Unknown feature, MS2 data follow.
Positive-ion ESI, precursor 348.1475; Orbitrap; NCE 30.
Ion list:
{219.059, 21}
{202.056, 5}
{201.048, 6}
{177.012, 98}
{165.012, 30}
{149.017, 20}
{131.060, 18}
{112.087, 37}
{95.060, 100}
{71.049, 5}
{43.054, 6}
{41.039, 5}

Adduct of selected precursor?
[M+H]+
Give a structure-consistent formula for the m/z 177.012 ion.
C8H5N2OS+
Assign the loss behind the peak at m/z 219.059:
C5H11N3O
Formula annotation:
C16H21N5O2S
Rings/DBs:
9
Putative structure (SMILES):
CCCCNc1cc(C#N)ccc1S(=O)(=O)NCCc1cn[nH]c1
